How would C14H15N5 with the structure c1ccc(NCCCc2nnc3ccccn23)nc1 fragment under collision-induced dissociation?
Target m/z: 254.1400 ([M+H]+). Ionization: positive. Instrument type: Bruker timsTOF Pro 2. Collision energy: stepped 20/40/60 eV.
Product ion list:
78.0349 [5]
93.0457 [17]
132.0567 [14]
160.0877 [100]
237.1147 [5]
254.1405 [73]
Collision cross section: 153.9
